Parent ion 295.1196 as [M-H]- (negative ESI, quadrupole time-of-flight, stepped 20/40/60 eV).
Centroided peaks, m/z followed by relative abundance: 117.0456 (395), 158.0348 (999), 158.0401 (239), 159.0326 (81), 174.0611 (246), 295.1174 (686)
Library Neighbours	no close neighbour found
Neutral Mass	296.1273
Formula	C16H16N4O2
Rdbe	11
Groups	amide; nitrile; benzene ring
Smiles	CC(=O)Nc1ccc(-c2noc(C3(C#N)CCCC3)n2)cc1
